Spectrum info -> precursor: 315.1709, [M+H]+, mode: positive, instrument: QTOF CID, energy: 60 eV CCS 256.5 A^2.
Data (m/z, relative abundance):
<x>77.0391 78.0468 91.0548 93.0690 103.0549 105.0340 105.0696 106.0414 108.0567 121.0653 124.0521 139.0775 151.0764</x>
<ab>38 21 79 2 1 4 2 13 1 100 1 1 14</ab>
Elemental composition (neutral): C18H22N2O3
Canonical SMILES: COc1ccc(CNC(=O)NCCc2ccccc2)c(OC)c1
